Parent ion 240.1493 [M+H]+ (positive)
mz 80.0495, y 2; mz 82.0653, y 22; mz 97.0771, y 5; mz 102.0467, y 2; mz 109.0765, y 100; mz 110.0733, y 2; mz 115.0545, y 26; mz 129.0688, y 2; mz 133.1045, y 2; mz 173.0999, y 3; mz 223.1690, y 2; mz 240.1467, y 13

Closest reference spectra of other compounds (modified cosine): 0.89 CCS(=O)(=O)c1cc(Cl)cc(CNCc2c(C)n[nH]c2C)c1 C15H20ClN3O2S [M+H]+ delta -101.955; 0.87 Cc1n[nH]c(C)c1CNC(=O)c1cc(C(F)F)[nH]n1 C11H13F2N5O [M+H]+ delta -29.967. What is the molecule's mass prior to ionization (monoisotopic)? 239.1422. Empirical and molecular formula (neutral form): C15H17N3. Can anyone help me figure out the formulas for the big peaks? 115.0545 C9H7+, 109.0765 C6H9N2+, 97.0771 C5H9N2+. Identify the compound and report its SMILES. C#Cc1ccc(CNCc2c(C)n[nH]c2C)cc1. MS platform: Bruker timsTOF Pro 2. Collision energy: stepped 20/40/60 eV. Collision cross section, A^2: 155.5.
